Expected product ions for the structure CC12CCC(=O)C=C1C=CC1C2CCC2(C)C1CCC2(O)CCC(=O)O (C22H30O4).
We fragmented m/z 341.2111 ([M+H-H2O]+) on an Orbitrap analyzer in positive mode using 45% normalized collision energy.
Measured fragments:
Tall: m/z 107.0851 [C8H11+] 97.0643 [C6H9O+] 173.0956 [C12H13O+]
Medium: m/z 143.0851 [C11H11+] 169.1007 [C13H13+] 145.1008 [C11H13+] 83.0487 [C5H7O+] 187.1114 [C13H15O+] 105.0695 [C8H9+] 119.0850 [C9H11+] 183.1166 [C14H15+] 157.1004 [C12H13+] 131.0850 [C10H11+] 99.0437 [C5H7O2+] 155.0849 [C12H11+] 93.0693 [C7H9+]
